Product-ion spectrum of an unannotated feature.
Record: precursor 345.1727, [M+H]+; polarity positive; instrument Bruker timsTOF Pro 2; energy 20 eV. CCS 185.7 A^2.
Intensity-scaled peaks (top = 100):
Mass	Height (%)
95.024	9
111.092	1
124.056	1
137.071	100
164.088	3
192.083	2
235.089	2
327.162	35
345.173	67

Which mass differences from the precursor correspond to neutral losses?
H2O (water) to 327.162
Formula:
C18H21FN4O2
Enter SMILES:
CC(C)n1cc(C(=O)NC2CCCN(c3ccccc3F)C2=O)cn1
